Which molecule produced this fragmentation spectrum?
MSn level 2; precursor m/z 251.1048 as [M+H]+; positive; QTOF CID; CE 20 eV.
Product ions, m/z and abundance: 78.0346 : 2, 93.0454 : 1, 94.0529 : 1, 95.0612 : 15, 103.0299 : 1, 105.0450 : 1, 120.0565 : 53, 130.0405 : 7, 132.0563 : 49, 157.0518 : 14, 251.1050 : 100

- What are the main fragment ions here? 132.0563 C7H6N3+, 130.0405 C7H4N3+, 120.0565 C6H6N3+, 95.0612 C5H7N2+
- Anyone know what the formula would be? C13H10N6
- Structure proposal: N#Cc1ccc(NCc2nnc3ccccn23)nc1
- Compound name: 6-[({[1,2,4]triazolo[4,3-a]pyridin-3-yl}methyl)amino]pyridine-3-carbonitrile
